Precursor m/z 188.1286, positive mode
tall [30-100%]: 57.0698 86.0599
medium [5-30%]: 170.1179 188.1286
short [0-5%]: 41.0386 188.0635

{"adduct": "[M+H]+", "formula": "C9H17NO3", "precursor_ion": "C9H18NO3+", "class": "Organic acids and derivatives > Carboxylic acids and derivatives > Amino acids, peptides, and analogues", "smiles": "CC(C)(C)C(=O)NCCCC(=O)O", "name": "Pivagabine", "instrument": "Orbitrap ID-X", "collision_energy": "NCE 15"}
